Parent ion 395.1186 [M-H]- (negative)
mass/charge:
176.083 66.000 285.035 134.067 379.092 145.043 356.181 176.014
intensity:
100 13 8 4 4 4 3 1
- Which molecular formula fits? C20H20N4O3S
- From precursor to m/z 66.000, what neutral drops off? C17H19N3O2S
- How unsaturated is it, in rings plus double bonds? 13
- What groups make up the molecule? carbamate, benzene ring, thiazole
- Substance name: 5,6-diethyl-4-{4-[4-(2-oxo-1,3-oxazolidin-3-yl)phenyl]-1,3-thiazol-2-yl}-2,3-dihydropyridazin-3-one
- Compound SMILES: CCc1n[nH]c(=O)c(-c2nc(-c3ccc(N4CCOC4=O)cc3)cs2)c1CC
- Which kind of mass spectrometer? Bruker timsTOF Pro 2
- Energy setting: 60 eV
- CCS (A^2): 204.3
